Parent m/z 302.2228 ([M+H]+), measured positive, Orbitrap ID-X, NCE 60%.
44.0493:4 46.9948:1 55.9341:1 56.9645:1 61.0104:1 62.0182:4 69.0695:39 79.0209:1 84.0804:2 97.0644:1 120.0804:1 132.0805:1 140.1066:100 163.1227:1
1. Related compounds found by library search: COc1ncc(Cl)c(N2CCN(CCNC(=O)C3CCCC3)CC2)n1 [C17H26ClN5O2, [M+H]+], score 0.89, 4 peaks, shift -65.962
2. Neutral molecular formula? C18H27N3O
3. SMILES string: O=C(NCCN1CCN(c2ccccc2)CC1)C1CCCC1
